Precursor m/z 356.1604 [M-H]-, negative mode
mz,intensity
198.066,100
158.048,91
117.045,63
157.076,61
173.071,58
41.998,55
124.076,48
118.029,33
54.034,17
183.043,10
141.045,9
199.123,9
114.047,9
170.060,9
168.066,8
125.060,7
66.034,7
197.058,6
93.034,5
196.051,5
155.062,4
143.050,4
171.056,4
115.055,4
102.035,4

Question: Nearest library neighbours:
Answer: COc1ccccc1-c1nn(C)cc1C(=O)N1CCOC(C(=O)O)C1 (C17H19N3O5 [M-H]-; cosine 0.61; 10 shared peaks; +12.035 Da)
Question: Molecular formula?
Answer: C19H23N3O4
Question: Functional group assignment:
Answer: carboxylic acid; amide; methoxy; benzene ring; pyrazole
Question: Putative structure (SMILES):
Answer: COc1ccccc1-c1nn(C)cc1C(=O)NC1CCC(C(=O)O)CC1
Question: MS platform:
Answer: Orbitrap ID-X
Question: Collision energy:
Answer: NCE 60
